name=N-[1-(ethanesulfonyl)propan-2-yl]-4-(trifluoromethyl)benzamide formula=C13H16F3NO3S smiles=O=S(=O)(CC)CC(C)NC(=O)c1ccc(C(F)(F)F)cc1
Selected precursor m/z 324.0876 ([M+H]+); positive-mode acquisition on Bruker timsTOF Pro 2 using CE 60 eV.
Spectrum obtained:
95.029 : 6%
125.020 : 3%
145.027 : 100%
173.024 : 13%
Ion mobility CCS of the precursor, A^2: 168.7
